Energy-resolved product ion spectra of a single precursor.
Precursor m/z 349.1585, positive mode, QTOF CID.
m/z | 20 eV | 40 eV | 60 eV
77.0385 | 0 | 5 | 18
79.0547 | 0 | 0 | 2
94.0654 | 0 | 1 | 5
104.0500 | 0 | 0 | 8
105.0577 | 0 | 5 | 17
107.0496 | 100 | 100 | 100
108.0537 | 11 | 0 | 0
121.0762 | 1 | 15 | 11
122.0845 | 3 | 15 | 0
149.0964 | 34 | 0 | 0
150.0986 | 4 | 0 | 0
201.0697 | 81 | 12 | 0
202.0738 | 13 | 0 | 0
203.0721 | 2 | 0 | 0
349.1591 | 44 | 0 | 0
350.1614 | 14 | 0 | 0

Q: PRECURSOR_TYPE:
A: [M+H]+
Q: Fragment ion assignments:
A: 149.0964 C10H13O+; 122.0845 C7H10N2+; 121.0762 C7H9N2+; 107.0496 C7H7O+; 105.0577 C7H7N+; 77.0385 C6H5+
Q: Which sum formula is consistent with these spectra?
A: C18H24N2O3S
Q: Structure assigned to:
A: N-(5-{[4-(4-hydroxyphenyl)butan-2-yl]amino}-2-methylphenyl)methanesulfonamide
Q: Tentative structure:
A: Cc1ccc(NC(C)CCc2ccc(O)cc2)cc1NS(C)(=O)=O
